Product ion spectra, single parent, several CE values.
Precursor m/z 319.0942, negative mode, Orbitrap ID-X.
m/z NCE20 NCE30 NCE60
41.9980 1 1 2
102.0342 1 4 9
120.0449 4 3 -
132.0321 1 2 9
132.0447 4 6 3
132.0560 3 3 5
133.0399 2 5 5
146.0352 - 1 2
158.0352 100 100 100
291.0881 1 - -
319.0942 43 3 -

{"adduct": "[M-H]-", "fragments": "158.0352 C8H4N3O-", "formula": "C16H12N6O2", "smiles": "O=C(Cn1nnc2ccccc2c1=O)Nc1nc2ccccc2[nH]1"}
